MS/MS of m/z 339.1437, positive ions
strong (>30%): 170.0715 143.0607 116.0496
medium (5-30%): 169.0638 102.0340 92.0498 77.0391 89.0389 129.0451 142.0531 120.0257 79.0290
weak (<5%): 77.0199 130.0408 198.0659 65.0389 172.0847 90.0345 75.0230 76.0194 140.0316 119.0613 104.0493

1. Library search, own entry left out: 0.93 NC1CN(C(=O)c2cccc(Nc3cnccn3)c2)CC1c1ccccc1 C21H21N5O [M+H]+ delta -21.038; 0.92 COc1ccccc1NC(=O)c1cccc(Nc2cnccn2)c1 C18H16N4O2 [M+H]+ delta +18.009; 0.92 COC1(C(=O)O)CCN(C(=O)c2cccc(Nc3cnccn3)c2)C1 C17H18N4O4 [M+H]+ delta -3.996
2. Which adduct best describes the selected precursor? [M+H]+
3. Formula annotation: C16H17F3N4O
4. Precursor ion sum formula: C16H18F3N4O+
5. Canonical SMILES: CCN(CCC(F)(F)F)C(=O)c1cccc(Nc2cnccn2)c1
6. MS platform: Bruker timsTOF Pro 2
7. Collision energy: 60 eV
8. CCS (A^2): 176.0
